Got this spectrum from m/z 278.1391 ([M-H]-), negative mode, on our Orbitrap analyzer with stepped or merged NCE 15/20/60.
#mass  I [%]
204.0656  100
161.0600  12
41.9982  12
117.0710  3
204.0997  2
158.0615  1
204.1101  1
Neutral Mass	279.1471
Precursor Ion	C15H20NO4-
Diagnostic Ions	41.9982 = cyanate
Formula	C15H21NO4
Groups	carboxylic acid; carbamate; benzene ring
Smiles	OC(=O)C(Cc1ccc(C)cc1)NC(=O)OC(C)(C)C
